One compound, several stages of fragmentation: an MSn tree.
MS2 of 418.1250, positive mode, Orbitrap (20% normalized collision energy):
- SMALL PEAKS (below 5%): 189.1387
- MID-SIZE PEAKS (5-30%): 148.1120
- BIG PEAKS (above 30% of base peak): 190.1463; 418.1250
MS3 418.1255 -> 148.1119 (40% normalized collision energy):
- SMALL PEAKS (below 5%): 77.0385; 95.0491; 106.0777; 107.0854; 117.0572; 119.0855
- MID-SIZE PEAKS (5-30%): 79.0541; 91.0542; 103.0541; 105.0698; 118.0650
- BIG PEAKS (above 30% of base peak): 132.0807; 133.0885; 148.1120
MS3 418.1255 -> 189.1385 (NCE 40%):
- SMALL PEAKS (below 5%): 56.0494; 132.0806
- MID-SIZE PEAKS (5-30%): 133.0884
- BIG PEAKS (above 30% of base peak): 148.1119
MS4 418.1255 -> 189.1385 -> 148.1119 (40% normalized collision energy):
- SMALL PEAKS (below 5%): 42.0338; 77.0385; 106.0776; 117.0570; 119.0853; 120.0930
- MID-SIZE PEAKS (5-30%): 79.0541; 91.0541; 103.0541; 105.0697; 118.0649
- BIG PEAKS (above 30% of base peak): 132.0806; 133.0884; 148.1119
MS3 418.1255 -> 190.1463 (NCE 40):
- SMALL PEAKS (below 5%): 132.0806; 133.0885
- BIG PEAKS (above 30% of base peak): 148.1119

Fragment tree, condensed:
C20H24N3O3S2+ -(C10H10N2O3S2)-> C10H14N+
C20H24N3O3S2+ -(C8H7NO3S2)-> C12H17N2+ -(C2H3N)-> C10H14N+
C20H24N3O3S2+ -(C8H6NO3S2)-> C12H18N2+
- Ion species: [M+H]+
- Formula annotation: C20H23N3O3S2
- Tentative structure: Cc1ccc(N2CCN(S(=O)(=O)c3cc(-c4cc(C)no4)cs3)CC2)c(C)c1
- Common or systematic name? 1-(2,4-DIMETHYLPHENYL)-4-{[4-(3-METHYL-1,2-OXAZOL-5-YL)THIOPHEN-2-YL]SULFONYL}PIPERAZINE
